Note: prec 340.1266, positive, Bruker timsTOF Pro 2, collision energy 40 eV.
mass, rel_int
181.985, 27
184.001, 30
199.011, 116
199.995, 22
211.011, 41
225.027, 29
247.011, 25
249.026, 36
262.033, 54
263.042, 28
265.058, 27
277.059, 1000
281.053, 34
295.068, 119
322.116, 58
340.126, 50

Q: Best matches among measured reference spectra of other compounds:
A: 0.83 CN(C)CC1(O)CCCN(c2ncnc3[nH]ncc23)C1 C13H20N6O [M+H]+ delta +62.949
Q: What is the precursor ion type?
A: [M+H]+
Q: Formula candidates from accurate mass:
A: C12H22ClN3O6 (-1.1 ppm), C8H18ClF4N7O (-1.3 ppm), C14H21N5OS2 (+1.7 ppm), C19H18FN3S (-3.6 ppm), C13H25NO5S2 (+5.6 ppm); 63 CHNOPSFCl formulas within 10 ppm
Q: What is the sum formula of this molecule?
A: C14H21N5OS2
Q: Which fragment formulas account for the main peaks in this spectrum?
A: 322.116 C14H20N5S2+; 295.068 C12H15N4OS2+; 277.059 C12H13N4S2+; 211.011 C7H7N4S2+; 199.011 C6H7N4S2+
Q: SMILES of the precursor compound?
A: C1(O)(CN(C)C)CCCN(c2ncnc3nc(SC)sc23)C1
